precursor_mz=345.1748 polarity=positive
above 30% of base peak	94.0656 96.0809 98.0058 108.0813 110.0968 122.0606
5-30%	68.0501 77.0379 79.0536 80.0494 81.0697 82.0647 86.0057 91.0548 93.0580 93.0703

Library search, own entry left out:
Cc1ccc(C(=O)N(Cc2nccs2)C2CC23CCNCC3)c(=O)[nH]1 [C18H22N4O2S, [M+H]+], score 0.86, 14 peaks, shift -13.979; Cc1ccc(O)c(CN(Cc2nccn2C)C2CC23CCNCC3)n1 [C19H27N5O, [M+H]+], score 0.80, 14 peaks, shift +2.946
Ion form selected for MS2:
[M+H]+
Formula:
C18H24N4OS
Main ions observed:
122.0606 C7H8NO+; 110.0968 C7H12N+; 108.0813 C7H10N+; 96.0809 C6H10N+; 94.0656 C6H8N+
Identify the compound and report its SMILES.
Cc1ccc(O)c(CN(Cc2nccs2)C2CC23CCNCC3)n1
Substance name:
2-[({6-azaspiro[2.5]octan-1-yl}[(1,3-thiazol-2-yl)methyl]amino)methyl]-6-methylpyridin-3-ol
Instrument:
Bruker timsTOF Pro 2
CE:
60 eV
Collision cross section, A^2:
175.9
